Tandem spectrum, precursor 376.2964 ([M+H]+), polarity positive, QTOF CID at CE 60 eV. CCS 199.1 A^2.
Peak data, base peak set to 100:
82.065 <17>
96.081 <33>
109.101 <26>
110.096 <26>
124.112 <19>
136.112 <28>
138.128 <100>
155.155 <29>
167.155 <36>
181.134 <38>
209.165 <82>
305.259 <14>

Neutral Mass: 375.2886
Precursor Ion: C22H38N3O2+
Fragments: 209.165 C12H21N2O+, 181.134 C10H17N2O+, 167.155 C10H19N2+, 155.155 C9H19N2+, 138.128 C9H16N+, 136.112 C9H14N+, 109.101 C8H13+, 96.081 C6H10N+
Formula: C22H37N3O2
Rdbe: 6
Smiles: CC(=O)N1CC(C(=O)N2CC3(CCN(CC4CC(C)(C)C4)CC3)CC2C)C1
